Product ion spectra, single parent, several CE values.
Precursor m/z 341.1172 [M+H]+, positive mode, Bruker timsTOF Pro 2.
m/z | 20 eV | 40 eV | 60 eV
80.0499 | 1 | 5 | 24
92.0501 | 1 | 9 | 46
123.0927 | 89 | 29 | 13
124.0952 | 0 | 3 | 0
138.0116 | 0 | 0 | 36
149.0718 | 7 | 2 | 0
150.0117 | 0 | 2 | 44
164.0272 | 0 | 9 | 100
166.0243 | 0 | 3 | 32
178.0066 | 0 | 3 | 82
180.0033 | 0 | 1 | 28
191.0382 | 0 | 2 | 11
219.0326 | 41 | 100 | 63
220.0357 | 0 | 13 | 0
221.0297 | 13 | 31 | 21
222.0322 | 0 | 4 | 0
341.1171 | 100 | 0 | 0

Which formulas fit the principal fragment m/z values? 219.0326 C11H8ClN2O+, 191.0382 C10H8ClN2+, 123.0927 C7H11N2+, 92.0501 C6H6N+, 80.0499 C5H6N+
So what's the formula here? C18H17ClN4O
Suggested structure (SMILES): Cc1[nH]c(-c2cccc(Cl)c2)nc1C(=O)N(C)Cc1ccccn1
Identify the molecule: 2-(3-chlorophenyl)-N,5-dimethyl-N-[(pyridin-2-yl)methyl]-1H-imidazole-4-carboxamide
